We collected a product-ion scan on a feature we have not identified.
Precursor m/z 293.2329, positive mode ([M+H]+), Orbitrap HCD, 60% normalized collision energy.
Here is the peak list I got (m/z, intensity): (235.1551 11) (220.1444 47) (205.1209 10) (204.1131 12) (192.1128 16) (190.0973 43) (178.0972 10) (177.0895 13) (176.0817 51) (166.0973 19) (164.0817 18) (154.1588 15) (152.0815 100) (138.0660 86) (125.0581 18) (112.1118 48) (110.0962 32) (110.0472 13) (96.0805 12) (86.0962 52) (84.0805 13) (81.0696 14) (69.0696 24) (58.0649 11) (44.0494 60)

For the [M+H]+ case the neutral comes to 293.2329 - 1.0073 = 292.2256 Da.
Got 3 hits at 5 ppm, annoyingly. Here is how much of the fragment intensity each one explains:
C15H32O5 +2.2 ppm, 0%
C16H28N4O -2.4 ppm, 86%
C9H25FN10 +2.9 ppm, 35%
m/z 152.0815 fits C16H28N4O (as C7H10N3O+) and rules out C9H25FN10.
Fragment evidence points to C16H28N4O; deviation -2.4 ppm, 5 rings plus double bonds.
Given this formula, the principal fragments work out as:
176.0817 C9H10N3O+, loss of C7H19N
152.0815 C7H10N3O+, loss of C9H19N
138.0660 C6H8N3O+, loss of C10H21N
86.0962 C5H12N+, loss of C11H17N3O
44.0494 C2H6N+, loss of C14H23N3O
Putative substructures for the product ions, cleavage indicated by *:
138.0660 *N(*)c1ncnc(C)c1OC
86.0962 *CN(C)C(C)C
Formula C16H28N4O - structure CC(C)N(C)CC1CCN(c2ncnc(C)c2OC)CC1.
